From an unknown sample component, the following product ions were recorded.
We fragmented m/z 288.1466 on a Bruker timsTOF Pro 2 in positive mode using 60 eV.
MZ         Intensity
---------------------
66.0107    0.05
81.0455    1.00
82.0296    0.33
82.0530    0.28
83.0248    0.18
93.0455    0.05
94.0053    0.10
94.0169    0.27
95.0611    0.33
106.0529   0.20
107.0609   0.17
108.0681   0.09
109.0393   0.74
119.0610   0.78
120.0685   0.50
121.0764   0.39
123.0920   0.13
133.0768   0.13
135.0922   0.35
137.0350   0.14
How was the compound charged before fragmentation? [M+H]+. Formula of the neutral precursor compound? C14H17N5O2. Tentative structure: COc1ccc(C(=O)N2CCCC(c3ncc[nH]3)C2)nn1. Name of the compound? 3-[3-(1H-imidazol-2-yl)piperidine-1-carbonyl]-6-methoxypyridazine.
